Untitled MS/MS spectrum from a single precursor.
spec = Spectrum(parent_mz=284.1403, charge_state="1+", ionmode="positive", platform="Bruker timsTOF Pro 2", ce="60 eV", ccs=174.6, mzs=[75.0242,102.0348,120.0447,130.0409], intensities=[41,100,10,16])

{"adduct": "[M+H-NH3]+", "formula": "C16H20N4O2", "groups": "amide; primary amine; benzene ring; piperidine", "smiles": "CC1CCCN(C(=O)c2ccc(-c3ncon3)cc2)C1CN"}
